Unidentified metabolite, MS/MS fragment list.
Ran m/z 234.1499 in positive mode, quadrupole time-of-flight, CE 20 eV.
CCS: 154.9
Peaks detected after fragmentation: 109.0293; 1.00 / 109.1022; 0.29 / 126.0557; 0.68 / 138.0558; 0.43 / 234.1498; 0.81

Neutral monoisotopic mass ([M+H-H2O]+): 234.1499 + 17.0033 = 251.1532 Da
The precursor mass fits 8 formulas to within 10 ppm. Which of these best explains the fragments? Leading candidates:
C11H22FNO4 -0.4 ppm, 12%
C7H21N7OS +1.4 ppm, 18%
C14H21NO3 +4.2 ppm, 100%
C9H22ClN5O +7.6 ppm, 58%
C8H22N5O2P +8.3 ppm, 58%
Formula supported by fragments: C14H21NO3, +4.2 ppm, RDBE 5.
Working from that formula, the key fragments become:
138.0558 C7H8NO2+, loss of C7H12
126.0557 C6H8NO2+, loss of C8H12
109.1022 C8H13+, loss of C6H7NO2
109.0293 C6H5O2+, loss of C8H15N
Fragment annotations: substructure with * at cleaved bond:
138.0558 *CNC(=O)c1ccc(C)o1
126.0557 *NC(=O)c1ccc(C)o1
109.1022 *CC1(*)CCCCCC1
109.0293 *C(=O)c1ccc(C)o1
On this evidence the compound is N-[(1-hydroxycycloheptyl)methyl]-5-methylfuran-2-carboxamide (C14H21NO3), SMILES Cc1ccc(C(=O)NCC2(O)CCCCCC2)o1.
